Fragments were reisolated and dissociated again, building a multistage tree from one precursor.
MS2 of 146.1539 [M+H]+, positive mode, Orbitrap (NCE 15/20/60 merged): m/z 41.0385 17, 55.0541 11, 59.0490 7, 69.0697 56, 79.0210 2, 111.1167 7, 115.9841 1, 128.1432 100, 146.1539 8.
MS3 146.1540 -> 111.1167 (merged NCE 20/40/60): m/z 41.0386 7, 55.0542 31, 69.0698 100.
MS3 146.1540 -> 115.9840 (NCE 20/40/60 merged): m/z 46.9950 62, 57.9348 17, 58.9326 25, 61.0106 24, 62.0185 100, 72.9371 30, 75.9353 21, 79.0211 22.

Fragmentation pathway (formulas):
C8H20NO+ -(H5NO)-> C8H15+
{"formula": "C8H19NO", "smiles": "CC(N)CCCC(C)(C)O", "name": "heptaminol"}
